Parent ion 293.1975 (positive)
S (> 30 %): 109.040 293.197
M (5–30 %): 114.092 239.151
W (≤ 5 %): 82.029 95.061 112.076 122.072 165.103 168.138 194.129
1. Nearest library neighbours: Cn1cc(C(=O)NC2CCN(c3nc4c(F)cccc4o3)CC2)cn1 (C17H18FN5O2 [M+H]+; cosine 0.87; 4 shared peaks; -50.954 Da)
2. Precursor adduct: [M+H]+
3. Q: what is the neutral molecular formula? C15H24N4O2
4. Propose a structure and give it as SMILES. CN1CCOC(CN(CC2CC2)C(=O)c2cnn(C)c2)C1
5. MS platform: Bruker timsTOF Pro 2
6. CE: 20/40/60 eV combined
7. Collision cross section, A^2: 169.4
